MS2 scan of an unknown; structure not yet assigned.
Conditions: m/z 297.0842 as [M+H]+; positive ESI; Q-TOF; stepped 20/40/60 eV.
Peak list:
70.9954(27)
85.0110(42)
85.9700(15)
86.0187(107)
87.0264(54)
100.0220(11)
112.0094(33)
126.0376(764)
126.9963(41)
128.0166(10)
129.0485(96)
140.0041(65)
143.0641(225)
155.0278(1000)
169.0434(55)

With [M+H]+ as the ion type, we get M = 297.0842 - 1.0073 = 296.0769.
Exam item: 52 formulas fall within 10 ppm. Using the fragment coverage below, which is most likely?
C12H16N4OS2 +1.3 ppm, 100%
C9H17FN4O2S2 -2.6 ppm, 100%
C10H21N2O2PS2 -4.3 ppm, 100%
Candidate C12H16N4OS2 preferred (+1.3 ppm, RDBE 7); candidates such as C9H17FN4O2S2 achieve the same coverage only with more heteroatom kinds.
Key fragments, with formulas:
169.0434 C7H9N2OS+, loss of C5H8N2S
155.0278 C6H7N2OS+, loss of C6H10N2S
143.0641 C6H11N2S+, loss of C6H6N2OS
140.0041 C5H4N2OS+, loss of C7H13N2S
129.0485 C5H9N2S+, loss of C7H8N2OS
126.9963 C4H3N2OS+, loss of C8H14N2S
126.0376 C6H8NS+, loss of C6H9N3OS
112.0094 C4H4N2S+, loss of C8H13N2OS
Candidate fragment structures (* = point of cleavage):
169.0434 *C(=O)NCc1nc(C)c(C)s1
155.0278 *C(=O)Nc1ncc(CC)s1
143.0641 *NCc1nc(C)c(C)s1
140.0041 *Cc1cnc(NC(*)=O)s1
Conclusion: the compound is CCc1cnc(NC(=O)NCc2nc(C)c(C)s2)s1, formula C12H16N4OS2.
